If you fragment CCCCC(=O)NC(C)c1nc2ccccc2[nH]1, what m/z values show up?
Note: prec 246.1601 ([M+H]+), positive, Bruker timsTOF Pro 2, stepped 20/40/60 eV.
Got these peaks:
246.161  14% [C14H20N3O+] / 162.103  17% [C9H12N3+] / 145.077  100% [C9H9N2+] / 119.061  8% [C7H7N2+] / 92.050  17% [C6H6N+] / 65.039  3% [C5H5+]
CCS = 161.3
